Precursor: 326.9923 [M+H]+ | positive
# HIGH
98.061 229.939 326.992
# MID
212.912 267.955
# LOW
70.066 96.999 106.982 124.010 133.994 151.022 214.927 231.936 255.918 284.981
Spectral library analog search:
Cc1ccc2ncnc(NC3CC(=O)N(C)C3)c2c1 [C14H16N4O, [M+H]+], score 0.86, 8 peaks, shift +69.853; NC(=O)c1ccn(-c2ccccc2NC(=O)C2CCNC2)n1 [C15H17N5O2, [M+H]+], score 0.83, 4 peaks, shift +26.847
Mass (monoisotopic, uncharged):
325.9837
Q: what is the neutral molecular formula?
C11H11BrN4OS
Which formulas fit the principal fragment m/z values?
229.939 C6H5BrN3S+, 212.912 C6H2BrN2S+, 98.061 C5H8NO+
Which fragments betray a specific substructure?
70.066 = pyrrolinium (proline/pyrrolidine immonium)
Please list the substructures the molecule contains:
lactam, thiophene, pyrimidine, aryl bromide
Connectivity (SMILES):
CN1CC(Nc2ncnc3cc(Br)sc23)CC1=O
MS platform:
Bruker timsTOF Pro 2
Which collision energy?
stepped 20/40/60 eV
Collision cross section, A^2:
170.1
